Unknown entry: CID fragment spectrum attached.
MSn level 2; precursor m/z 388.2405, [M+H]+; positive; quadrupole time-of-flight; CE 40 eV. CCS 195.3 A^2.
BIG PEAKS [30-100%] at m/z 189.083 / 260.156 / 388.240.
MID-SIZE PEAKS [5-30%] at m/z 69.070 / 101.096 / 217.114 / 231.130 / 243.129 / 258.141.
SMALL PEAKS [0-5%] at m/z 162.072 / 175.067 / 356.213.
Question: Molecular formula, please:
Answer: C22H30FN3O2
Question: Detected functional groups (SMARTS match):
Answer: amide, methoxy, benzene ring, pyrazole, aryl fluoride
Question: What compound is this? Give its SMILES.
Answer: COC(CC(C)C)C(=O)N1Cc2cnn(-c3ccccc3F)c2CC(C)(C)C1
